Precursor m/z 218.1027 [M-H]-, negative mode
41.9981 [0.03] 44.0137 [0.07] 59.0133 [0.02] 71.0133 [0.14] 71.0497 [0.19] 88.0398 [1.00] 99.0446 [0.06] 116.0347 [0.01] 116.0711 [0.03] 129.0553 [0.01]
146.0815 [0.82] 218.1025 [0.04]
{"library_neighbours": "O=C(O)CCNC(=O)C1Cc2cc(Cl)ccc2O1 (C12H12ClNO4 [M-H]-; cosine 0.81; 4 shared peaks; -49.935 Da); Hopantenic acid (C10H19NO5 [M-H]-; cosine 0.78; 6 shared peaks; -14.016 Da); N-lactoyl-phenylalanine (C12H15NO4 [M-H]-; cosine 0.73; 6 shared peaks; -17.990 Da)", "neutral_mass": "219.1107", "formula": "C9H17NO5", "np_class": "Amino acids and Peptides / Small peptides / Dipeptides", "name": "pantothenic acid", "smiles": "O=C(O)CCNC(=O)C(O)C(C)(C)CO", "reported_from": "Caenorhabditis elegans", "instrument": "Orbitrap ID-X", "collision_energy": "NCE 30"}
